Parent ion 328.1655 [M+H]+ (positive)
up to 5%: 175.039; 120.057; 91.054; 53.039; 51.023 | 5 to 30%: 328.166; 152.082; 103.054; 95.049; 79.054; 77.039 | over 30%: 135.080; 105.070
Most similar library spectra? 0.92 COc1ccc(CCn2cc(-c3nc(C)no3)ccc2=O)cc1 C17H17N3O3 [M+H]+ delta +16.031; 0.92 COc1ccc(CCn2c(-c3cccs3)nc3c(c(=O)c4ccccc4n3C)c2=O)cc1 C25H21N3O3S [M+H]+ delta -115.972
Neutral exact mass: 327.1583
Identify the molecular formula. C18H21N3O3
Annotated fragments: 135.080 C9H11O+; 105.070 C8H9+; 95.049 C6H7O+
Fingerprint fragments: 91.054 = benzyl/tropylium, 77.039 = phenyl
Structure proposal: CCCc1nc(-c2noc(CC(C)c3ccccc3OC)n2)co1
MS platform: Orbitrap ID-X, MSn scans merged into one pseudo-MS2
Energy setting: merged NCE 20/30/40/60
